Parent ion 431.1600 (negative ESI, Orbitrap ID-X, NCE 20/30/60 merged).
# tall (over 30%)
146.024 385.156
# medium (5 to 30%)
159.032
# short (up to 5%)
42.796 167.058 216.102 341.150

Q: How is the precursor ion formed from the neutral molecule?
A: [M+HCOO]-
Q: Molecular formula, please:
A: C24H22N2O3
Q: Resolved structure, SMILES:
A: C(CC(C)C)(C(=O)Nc1ccc2ccccc2c1)N1C(=O)c2ccccc2C1=O
Q: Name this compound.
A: 2-(1,3-dioxo-1,3-dihydro-2H-isoindol-2-yl)-4-methyl-N-(2-naphthyl)pentanamide
